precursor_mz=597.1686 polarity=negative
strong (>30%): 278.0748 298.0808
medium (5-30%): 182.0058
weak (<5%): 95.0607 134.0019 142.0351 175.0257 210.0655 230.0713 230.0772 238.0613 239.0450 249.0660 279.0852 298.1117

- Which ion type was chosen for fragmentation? [2M-H]-
- Identify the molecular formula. C13H12F3N3O2
- Composition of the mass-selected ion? C26H23F6N6O4-
- What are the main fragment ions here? 298.0808 C13H11F3N3O2-; 278.0748 C13H10F2N3O2-; 182.0058 C8H2F2NO2-
- SMILES: Cc1cc(C(=O)Nc2ccc(O)c(C(F)(F)F)c2)n(C)n1
- So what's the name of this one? N-[4-hydroxy-3-(trifluoromethyl)phenyl]-1,3-dimethyl-1H-pyrazole-5-carboxamide
- Instrument: Bruker timsTOF Pro 2
- CE: 60 eV
- CCS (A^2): 279.3
